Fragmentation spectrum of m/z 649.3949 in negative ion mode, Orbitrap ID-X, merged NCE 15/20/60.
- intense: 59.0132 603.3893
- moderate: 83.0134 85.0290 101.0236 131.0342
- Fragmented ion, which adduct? [M+HCOO]-
- So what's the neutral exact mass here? 604.3975
- Assign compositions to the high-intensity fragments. 603.3893 C35H55O8-, 131.0342 C5H7O4-, 101.0236 C4H5O3-, 85.0290 C4H5O2-, 59.0132 C2H3O2-
- Give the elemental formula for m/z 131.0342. C5H7O4-
- Are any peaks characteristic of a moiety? 59.0132 = acetate or sugar cross-ring ion
- Neutral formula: C35H56O8
- Which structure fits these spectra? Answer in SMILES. CC1CCC2(C(=O)O)CCC3(C)C(=CCC4C5(C)CCC(OC6OCC(O)C(O)C6O)C(C)(C)C5CCC43C)C2C1(C)O
- Proposed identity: ziyuglycoside II
- What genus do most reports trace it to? Sanguisorba
